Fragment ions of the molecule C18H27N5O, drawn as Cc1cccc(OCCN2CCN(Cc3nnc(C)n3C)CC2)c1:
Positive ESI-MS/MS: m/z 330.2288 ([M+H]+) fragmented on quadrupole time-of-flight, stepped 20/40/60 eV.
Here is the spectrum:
[70.0657]=14[C4H8N+] [82.0654]=5[C5H8N+] [97.0766]=9[C5H9N2+] [97.0891]=6[C6H11N+] [98.0846]=28[C5H10N2+] [101.1081]=12[C5H13N2+] [105.0705]=5[C8H9+] [111.0927]=5[C6H11N2+]
[126.1161]=11[C7H14N2+] [133.0657]=7[C9H9O+] [233.1654]=100[C14H21N2O+] [330.2291]=41[C18H28N5O+]
